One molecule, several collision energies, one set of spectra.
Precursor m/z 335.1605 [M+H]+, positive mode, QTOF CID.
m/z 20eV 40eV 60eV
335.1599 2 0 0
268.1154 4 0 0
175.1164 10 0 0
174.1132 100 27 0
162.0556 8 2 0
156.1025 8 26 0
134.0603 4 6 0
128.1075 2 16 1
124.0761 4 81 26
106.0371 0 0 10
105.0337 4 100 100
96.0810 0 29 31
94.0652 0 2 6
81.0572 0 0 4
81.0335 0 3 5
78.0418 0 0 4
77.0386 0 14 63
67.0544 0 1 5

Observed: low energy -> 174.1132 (C8H16NO3+) base peak; high energy -> 105.0337 (C7H5O+) base peak.
{"fragments": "174.1132 C8H16NO3+; 156.1025 C8H14NO2+; 128.1075 C7H14NO+; 124.0761 C7H10NO+; 105.0337 C7H5O+; 96.0810 C6H10N+; 77.0386 C6H5+", "formula": "C17H22N2O5", "smiles": "COCC1(C(=O)O)CCCN(C(=O)CNC(=O)c2ccccc2)C1"}
